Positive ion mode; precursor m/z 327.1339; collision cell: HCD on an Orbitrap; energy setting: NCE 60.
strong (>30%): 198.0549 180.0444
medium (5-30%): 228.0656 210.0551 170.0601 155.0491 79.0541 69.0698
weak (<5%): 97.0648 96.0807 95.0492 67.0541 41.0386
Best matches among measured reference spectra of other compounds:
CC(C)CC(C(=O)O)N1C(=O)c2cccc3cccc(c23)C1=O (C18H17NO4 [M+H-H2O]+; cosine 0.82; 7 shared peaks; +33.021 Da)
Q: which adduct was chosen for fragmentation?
[M+H]+
Mass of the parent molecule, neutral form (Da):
326.1267
Identify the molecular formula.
C18H18N2O4
Annotated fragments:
210.0551 C13H8NO2+, 198.0549 C12H8NO2+, 180.0444 C12H6NO+
Which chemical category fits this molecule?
Organoheterocyclic compounds > Isoquinolines and derivatives > Isoquinolones and derivatives
Which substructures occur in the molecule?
amide, imide, benzene ring
Identity:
scriptaid
Please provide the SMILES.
O=C(CCCCCN1C(=O)c2cccc3cccc(c23)C1=O)NO
